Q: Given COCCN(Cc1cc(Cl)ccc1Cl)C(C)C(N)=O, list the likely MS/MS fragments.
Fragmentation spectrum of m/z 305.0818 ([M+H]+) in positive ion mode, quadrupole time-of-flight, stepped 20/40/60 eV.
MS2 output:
strong (>30%): 158.977 [C7H5Cl2+] 260.061 [C12H16Cl2NO+]
medium (5-30%): 123.000 [C7H4Cl+] 305.082 [C13H19Cl2N2O2+] 124.008 [C7H5Cl+] 89.039 [C7H5+]
weak (<5%): 99.000 230.013 [C10H10Cl2NO+] 132.961
